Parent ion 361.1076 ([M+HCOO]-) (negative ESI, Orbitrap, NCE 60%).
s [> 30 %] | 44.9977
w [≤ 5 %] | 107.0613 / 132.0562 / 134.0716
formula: C16H17ClN4O
precursor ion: C17H18ClN4O3-
groups: urea, benzene ring, aryl chloride
smiles: c1cnc2c(n1)CN(C(=O)NC(C)c1cccc(Cl)c1)CC2
